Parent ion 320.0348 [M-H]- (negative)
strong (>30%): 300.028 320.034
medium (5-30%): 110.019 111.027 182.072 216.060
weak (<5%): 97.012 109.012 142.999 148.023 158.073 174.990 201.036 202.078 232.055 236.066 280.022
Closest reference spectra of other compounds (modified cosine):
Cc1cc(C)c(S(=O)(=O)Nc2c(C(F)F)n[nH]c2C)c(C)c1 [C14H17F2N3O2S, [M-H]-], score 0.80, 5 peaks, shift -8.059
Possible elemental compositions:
C11H13F2N3O2S2 (+1.1 ppm), C11H8ClF4N5 (+5.1 ppm), C13H12ClN5OS (-9.4 ppm), C22H5F2N (+9.6 ppm), C13H18Cl2NO2P (-9.8 ppm); 81 CHNOPSFCl formulas within 10 ppm
Q: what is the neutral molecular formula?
C11H13F2N3O2S2
What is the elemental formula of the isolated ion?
C11H12F2N3O2S2-
Which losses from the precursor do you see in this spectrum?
FH (hydrogen fluoride) to 300.028
What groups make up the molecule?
sulfonamide, thiophene, pyrazole
What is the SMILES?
Cc1cc(S(=O)(=O)Nc2c(C(F)F)n[nH]c2C)c(C)s1
Instrument:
Bruker timsTOF Pro 2
Collision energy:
20/40/60 eV combined
Collision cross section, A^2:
161.9
